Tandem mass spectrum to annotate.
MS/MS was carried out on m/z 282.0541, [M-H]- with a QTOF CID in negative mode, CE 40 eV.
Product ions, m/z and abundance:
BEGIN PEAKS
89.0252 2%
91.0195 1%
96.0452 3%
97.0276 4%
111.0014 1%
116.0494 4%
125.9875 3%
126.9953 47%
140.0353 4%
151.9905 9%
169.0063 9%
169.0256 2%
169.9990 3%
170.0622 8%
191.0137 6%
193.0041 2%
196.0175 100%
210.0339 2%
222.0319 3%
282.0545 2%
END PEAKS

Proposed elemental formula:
C13H14ClNO4
Compound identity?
(1s,3s)-3-(4-chloro-2-methoxybenzamido)cyclobutane-1-carboxylic acid
Putative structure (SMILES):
COc1cc(Cl)ccc1C(=O)NC1CC(C(=O)O)C1
